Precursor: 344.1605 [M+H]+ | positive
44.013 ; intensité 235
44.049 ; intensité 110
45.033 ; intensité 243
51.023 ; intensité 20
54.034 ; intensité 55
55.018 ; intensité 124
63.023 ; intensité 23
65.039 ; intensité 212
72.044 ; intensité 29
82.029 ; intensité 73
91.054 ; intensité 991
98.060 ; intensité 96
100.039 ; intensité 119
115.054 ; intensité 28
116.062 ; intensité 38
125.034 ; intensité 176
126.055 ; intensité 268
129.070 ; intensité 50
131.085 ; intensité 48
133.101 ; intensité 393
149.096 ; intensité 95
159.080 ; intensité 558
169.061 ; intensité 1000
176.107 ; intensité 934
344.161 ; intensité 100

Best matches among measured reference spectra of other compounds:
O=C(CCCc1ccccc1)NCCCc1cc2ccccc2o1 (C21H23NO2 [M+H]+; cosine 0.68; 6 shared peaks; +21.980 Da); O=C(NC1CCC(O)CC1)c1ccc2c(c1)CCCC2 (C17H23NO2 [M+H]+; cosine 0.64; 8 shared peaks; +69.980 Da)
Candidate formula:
C18H21N3O4
Telltale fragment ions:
91.054 = benzyl/tropylium
Any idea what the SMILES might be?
O=C(NCc1cn(CCO)c(=O)[nH]c1=O)c1ccc2c(c1)CCCC2
Instrument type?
Orbitrap ID-X, MSn scans merged into one pseudo-MS2
Collision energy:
stepped or merged NCE 15/20/40/60
